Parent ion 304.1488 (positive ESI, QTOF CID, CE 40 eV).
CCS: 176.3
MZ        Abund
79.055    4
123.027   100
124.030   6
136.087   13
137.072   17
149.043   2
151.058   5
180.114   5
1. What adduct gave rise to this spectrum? [M+H]+
2. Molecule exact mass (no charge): 303.1405
3. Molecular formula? C16H21N3OS
4. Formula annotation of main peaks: 137.072 C7H9N2O+; 136.087 C7H10N3+; 123.027 C7H7S+
5. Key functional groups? amide; thioether; benzene ring; pyrazole
6. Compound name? N-{2-[(4-methylphenyl)sulfanyl]ethyl}-3-propyl-1H-pyrazole-5-carboxamide
7. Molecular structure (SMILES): CCCc1cc(C(=O)NCCSc2ccc(C)cc2)[nH]n1
